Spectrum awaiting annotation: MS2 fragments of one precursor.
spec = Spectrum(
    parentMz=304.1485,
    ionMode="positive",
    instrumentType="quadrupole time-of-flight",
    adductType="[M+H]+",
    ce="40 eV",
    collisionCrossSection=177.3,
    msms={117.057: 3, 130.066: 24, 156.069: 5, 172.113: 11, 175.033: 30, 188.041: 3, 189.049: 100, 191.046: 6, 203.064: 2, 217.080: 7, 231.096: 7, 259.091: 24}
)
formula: C16H21N3OS
smiles: CCNC(=O)CSc1nccn1-c1ccc(C(C)C)cc1
